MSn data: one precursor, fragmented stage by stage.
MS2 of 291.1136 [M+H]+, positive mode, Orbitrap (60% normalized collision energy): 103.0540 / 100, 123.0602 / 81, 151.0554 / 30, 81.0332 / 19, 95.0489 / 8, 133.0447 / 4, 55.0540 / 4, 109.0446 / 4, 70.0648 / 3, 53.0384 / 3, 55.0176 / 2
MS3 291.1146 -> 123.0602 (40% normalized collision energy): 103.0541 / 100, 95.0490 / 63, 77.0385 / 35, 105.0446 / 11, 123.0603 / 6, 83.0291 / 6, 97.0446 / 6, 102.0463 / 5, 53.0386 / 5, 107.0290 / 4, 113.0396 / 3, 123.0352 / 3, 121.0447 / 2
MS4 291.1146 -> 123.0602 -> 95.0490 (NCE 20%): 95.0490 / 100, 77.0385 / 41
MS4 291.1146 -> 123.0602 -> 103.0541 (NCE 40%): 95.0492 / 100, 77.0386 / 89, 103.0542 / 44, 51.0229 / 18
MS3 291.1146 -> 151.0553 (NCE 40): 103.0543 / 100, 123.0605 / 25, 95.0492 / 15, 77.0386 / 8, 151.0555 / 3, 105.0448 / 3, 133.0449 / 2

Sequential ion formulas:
C15H16FN2O3+ -(C7H8N2O3)-> C8H8F+ -(FH)-> C8H7+
C15H16FN2O3+ -(C6H8N2O2)-> C9H8FO+
Formula: C15H15FN2O3
Smiles: O=C(NCc1ccoc1)NC1CCOc2ccc(F)cc21
Name: 1-(6-fluoro-3,4-dihydro-2H-1-benzopyran-4-yl)-3-[(furan-3-yl)methyl]urea
